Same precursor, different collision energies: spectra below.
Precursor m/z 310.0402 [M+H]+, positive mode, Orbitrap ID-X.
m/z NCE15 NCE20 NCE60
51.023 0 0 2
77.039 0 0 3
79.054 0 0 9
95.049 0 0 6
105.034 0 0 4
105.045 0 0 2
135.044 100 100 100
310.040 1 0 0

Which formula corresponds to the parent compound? C15H13Cl2NO2. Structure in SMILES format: Clc1cccc(CNCc2ccc3c(c2)OCO3)c1Cl.
